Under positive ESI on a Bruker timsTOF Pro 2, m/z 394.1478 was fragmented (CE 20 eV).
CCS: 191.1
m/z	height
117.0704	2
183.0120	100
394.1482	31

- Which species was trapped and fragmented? [M+H]+
- What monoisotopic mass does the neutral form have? 393.1399
- What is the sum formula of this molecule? C23H23NO3S
- Give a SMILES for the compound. CS(=O)(=O)c1ccccc1C(=O)NCCC(c1ccccc1)c1ccccc1
